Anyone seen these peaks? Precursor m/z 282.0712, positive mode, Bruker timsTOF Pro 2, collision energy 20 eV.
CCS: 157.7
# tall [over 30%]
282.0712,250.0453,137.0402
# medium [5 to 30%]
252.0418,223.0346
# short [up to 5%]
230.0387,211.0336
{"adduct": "[M+H]+", "candidate_formulas": "C14H16ClNOS (-0.7 ppm), C7H15F4N3S2 (-1.5 ppm), C12H12FN3O2S (+1.8 ppm), C15H11N3OS (+5.8 ppm); 38 CHNOPSFCl formulas within 10 ppm", "formula": "C12H12FN3O2S", "precursor_ion": "C12H13FN3O2S+", "fragments": "250.0453 C11H9FN3OS+, 230.0387 C11H8N3OS+, 137.0402 C8H6FO+", "neutral_losses": "CH4O (methanol) to 250.0453", "smiles": "COCc1nsc(NC(=O)c2cc(C)ccc2F)n1"}
